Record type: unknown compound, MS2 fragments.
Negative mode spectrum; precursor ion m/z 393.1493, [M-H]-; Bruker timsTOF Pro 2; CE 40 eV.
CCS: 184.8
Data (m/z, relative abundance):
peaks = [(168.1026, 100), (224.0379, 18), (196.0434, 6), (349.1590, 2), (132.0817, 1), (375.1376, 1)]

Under [M-H]-, neutral M equals 393.1493 + 1.0073 = 394.1566 Da.
formula_candidates=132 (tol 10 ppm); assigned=C19H26N2O5S; error=+0.8 ppm; rdbe=8
How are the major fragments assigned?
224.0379 C10H10NO3S-, loss of C9H15NO2
196.0434 C9H10NO2S-, loss of C10H15NO3
168.1026 C9H14NO2-, loss of C10H11NO3S
Interpreted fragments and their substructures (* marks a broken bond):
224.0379 *C(=O)CCc1ccc(S(=O)(=O)NC)cc1
196.0434 *CCc1ccc(S(=O)(=O)NC)cc1
168.1026 *N1C(C(=O)O)CC2CCCCC21
Verdict: N1(C(=O)CCc2ccc(S(=O)(=O)NC)cc2)C(C(=O)O)CC2CCCCC21 (formula C19H26N2O5S).
